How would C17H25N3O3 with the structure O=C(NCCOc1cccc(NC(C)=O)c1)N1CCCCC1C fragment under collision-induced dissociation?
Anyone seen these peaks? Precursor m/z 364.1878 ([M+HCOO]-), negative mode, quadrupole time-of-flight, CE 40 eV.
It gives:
**>30%** 150.0561, 219.0773
**5-30%** 108.0451, 149.0477
**<5%** 134.0242, 176.0714
Collision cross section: 187.2
